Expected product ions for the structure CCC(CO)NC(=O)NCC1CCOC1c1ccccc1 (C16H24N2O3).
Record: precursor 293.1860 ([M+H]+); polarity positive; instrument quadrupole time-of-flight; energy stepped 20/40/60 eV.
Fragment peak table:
(145.0981 100) "C6H13N2O2+",
(128.0630 57) "C10H8+",
(143.0864 38) "C11H11+",
(90.0918 37) "C4H12NO+",
(293.1864 23) "C16H25N2O3+",
(115.0547 14) "C9H7+",
(161.0967 13) "C11H13O+",
(127.0551 11) "C10H7+",
(91.0548 9) "C7H7+",
(133.0978 9) "C5H13N2O2+",
(178.1232 7) "C11H16NO+",
(117.0707 4) "C9H9+",
(141.0707 4) "C11H9+",
(116.0711 3) "C5H10NO2+",
(131.0870 3) "C10H11+"
Collision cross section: 170.7
